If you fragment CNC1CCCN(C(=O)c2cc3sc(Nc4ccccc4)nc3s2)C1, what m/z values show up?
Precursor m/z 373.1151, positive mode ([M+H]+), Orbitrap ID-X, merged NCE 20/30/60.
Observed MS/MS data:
(95.9901,12) (104.0493,10) (112.9513,7) (136.0214,14) (141.1020,18)[C7H13N2O+] (231.0044,31)[C11H7N2S2+] (258.9993,100)[C12H7N2OS2+] (373.1145,12)[C18H21N4OS2+]
